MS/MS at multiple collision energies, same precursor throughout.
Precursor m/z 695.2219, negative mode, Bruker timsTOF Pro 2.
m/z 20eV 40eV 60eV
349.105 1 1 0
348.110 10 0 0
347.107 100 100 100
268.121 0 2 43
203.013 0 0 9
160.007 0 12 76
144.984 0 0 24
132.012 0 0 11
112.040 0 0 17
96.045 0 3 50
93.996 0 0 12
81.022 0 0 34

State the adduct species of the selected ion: [2M-H]-. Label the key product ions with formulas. 160.007 C5H6NO3S-; 132.012 C4H6NO2S-; 112.040 C5H6NO2-; 96.045 C5H6NO-; 93.996 CH4NO2S-. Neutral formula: C17H20N2O4S. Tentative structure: CNS(=O)(=O)c1ccc(C(=O)NC2CCCCc3ccccc32)o1. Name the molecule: 5-(methylsulfamoyl)-N-{6,7,8,9-tetrahydro-5H-benzo[7]annulen-5-yl}furan-2-carboxamide.
